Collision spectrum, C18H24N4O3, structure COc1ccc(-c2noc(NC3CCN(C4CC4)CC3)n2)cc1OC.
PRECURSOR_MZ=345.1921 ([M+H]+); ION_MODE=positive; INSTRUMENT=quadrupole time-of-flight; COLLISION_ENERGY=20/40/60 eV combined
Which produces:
mz 77.0388, rel 9; mz 124.1124, rel 28; mz 125.0645, rel 13; mz 167.1184, rel 100;
mz 177.0663, rel 29; mz 179.0820, rel 47; mz 205.0612, rel 15; mz 345.1924, rel 49
CCS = 182.7
